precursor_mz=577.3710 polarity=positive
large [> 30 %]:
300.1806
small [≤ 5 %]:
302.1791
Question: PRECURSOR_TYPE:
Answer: [2M+Na]+
Question: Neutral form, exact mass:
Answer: 277.1903
Question: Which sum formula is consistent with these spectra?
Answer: C14H23N5O
Question: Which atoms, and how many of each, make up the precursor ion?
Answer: C28H46N10NaO2+
Question: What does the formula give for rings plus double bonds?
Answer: 6
Question: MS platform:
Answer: Bruker timsTOF Pro 2
Question: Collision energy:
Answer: 40 eV
Question: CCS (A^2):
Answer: 241.7
